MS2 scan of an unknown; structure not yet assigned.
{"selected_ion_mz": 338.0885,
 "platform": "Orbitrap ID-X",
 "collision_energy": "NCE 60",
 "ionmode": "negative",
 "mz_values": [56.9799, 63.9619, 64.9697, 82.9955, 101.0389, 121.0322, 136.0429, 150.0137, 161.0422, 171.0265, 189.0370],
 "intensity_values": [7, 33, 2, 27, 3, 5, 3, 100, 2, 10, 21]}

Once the [M-H]- adduct is accounted for, M = 338.0885 + 1.0073 = 339.0958 Da.
A 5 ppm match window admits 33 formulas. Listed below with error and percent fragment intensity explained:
C16H21NO3S2 -1.5 ppm, 100%
C10H22N5O2PS2 +1.5 ppm, 100%
C9H18FN7O2S2 +3.0 ppm, 100%
Coverage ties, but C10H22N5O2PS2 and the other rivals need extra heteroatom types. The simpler C16H21NO3S2 is right (-1.5 ppm; RDBE 7).
Reading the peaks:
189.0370 C11H9OS-, loss of C5H11NO2S
171.0265 C11H7S-, loss of C5H13NO3S
136.0429 C4H10NO2S-, loss of C12H10OS
121.0322 C4H9O2S-, loss of C12H11NOS
82.9955 C4H3S-, loss of C12H17NO3S
63.9619 O2S-, loss of C16H20NOS
56.9799 C2HS-, loss of C14H19NO3S
Explained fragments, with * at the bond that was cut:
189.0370 *c1ccc(C(O)c2ccccc2)s1
171.0265 *c1ccc(C(*)c2ccccc2)s1
136.0429 *NS(=O)(=O)CC(C)C
121.0322 *S(=O)(=O)CC(C)C
Match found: C16H21NO3S2 / CC(C)CS(=O)(=O)NCc1ccc(C(O)c2ccccc2)s1
